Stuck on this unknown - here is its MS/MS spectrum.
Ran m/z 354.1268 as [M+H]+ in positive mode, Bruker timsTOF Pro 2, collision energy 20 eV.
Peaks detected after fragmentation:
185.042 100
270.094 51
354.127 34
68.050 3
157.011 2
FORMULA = C16H17F2N3O4
SMILES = CCOc1ccc(F)c(C(=O)N2CC(O)CC2c2nc(C)no2)c1F
